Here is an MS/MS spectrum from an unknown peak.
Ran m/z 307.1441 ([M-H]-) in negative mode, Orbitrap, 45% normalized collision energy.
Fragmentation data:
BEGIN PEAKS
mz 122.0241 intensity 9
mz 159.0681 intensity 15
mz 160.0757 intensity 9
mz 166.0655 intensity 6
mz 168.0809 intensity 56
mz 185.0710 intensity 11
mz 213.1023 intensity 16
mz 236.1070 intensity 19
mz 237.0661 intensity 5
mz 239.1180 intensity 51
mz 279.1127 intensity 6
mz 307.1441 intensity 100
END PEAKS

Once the [M-H]- adduct is accounted for, M = 307.1441 + 1.0073 = 308.1514 Da.
Entry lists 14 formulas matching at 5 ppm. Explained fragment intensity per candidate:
C12H17FN8O +1.4 ppm, 90%
C9H18F2N8O2 -2.3 ppm, 100%
C19H20N2O2 -3.6 ppm, 100%
C10H22FN6O2P -3.9 ppm, 95%
C11H22ClFN6O -4.5 ppm, 83%
Fragment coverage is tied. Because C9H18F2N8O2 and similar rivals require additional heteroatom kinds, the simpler C19H20N2O2 is chosen (-3.6 ppm; RDBE 11).
Explained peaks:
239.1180 C15H15N2O-, loss of C4H4O
213.1023 C13H13N2O-, loss of C6H6O
185.0710 C11H9N2O-, loss of C8H10O
168.0809 C12H10N-, loss of C7H9NO2
159.0681 C10H9NO-, loss of C9H10NO
Annotation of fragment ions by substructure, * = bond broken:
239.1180 *Nc1cccc(C(=O)N(CC)c2ccccc2)c1
213.1023 *Nc1cccc(C(=O)N(*)c2ccccc2)c1
159.0681 *c1cccc(NC(=O)C2CC2)c1
Verdict: CCN(C(=O)c1cccc(NC(=O)C2CC2)c1)c1ccccc1 (formula C19H20N2O2).
